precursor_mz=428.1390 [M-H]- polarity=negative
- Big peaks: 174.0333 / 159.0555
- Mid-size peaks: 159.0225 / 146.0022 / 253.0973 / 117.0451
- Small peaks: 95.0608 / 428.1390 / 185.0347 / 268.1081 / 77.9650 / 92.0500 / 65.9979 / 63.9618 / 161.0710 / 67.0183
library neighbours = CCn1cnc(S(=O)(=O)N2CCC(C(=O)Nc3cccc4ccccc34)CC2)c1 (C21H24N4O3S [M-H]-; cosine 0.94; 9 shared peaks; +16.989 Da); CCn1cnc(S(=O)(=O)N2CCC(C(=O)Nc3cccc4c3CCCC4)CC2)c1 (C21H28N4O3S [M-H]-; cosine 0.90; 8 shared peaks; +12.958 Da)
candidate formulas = C15H24ClN9O2S (+0.1 ppm), C14H24N9O3PS (+0.5 ppm), C20H23N5O4S (-1.9 ppm); 92 CHNOPSFCl formulas within 5 ppm
formula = C20H23N5O4S
precursor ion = C20H22N5O4S-
groups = amide, sulfonamide, benzene ring, piperidine, imidazole
smiles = CCn1cnc(S(=O)(=O)N2CCC(C(=O)Nc3cccc(-c4ccno4)c3)CC2)c1
name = 1-[(1-ETHYL-1H-IMIDAZOL-4-YL)SULFONYL]-N-[3-(1,2-OXAZOL-5-YL)PHENYL]PIPERIDINE-4-CARBOXAMIDE
instrument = Orbitrap ID-X
collision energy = NCE 45
